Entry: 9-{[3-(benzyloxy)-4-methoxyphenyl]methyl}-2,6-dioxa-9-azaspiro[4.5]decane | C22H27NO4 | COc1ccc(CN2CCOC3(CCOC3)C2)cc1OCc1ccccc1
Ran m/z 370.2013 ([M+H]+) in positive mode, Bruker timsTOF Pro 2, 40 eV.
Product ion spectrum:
m/z          I            annotation
--------------------------------------
91.055       35           C7H7+
108.058      2            C7H8O+
152.062      10           C12H8+
165.070      9            C13H9+
166.077      5            C13H10+
167.086      100          C13H11+
177.071      8            C14H9+
195.081      11           C14H11O+
227.107      60           C15H15O2+
